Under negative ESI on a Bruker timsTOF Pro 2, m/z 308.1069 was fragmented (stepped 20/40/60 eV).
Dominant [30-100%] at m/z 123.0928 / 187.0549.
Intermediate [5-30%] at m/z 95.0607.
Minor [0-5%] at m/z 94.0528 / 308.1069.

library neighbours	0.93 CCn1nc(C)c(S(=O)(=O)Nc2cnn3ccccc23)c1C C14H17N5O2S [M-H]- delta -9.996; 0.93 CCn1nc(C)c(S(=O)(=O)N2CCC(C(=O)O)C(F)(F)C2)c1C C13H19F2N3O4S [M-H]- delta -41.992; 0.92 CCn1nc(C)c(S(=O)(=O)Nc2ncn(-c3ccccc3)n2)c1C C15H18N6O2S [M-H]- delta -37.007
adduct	[M-H]-
formula	C14H19N3O3S
fragments	187.0549 C7H11N2O2S-, 123.0928 C7H11N2-, 95.0607 C5H7N2-
rdbe	7
smiles	CCn1nc(C)c(S(=O)(=O)Nc2c(C)cccc2O)c1C
